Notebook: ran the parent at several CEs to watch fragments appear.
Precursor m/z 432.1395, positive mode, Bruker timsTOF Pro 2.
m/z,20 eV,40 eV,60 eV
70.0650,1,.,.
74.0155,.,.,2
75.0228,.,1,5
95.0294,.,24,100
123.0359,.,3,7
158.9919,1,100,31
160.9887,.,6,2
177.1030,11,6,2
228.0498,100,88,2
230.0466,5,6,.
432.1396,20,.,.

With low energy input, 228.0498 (C10H11FNO2S+) is the prominent product ion; with high energy input, 95.0294 (C6H4F+) is.
- Ion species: [M+H]+
- what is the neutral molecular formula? C21H22FN3O4S
- What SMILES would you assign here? O=C(Nc1cccc(N2CCCC2=O)c1)C1CCCN1S(=O)(=O)c1ccc(F)cc1
- Annotated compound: 1-(4-fluorobenzenesulfonyl)-N-[3-(2-oxopyrrolidin-1-yl)phenyl]pyrrolidine-2-carboxamide
